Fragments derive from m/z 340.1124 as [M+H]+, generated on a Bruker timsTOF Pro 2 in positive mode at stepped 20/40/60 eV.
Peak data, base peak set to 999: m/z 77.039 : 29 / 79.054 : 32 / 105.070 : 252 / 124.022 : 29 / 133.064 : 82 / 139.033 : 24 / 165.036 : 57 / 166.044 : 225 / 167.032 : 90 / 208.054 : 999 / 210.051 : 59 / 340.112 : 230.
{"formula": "C18H17N3O2S", "smiles": "CC(=O)Nc1ccc2nc(NC(=O)Cc3ccc(C)cc3)sc2c1"}
